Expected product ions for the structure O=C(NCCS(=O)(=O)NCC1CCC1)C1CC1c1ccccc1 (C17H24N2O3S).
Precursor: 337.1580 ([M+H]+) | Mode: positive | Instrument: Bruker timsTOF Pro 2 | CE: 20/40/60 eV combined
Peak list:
+++ (30-100%) at m/z 117.0705; 127.0551; 145.0654; 252.0696.
++ (5-30%) at m/z 86.0971; 91.0547; 115.0550; 143.0733; 188.1083.
+ (0-5%) at m/z 77.0400; 101.0386; 126.0471; 155.0607; 193.1021.
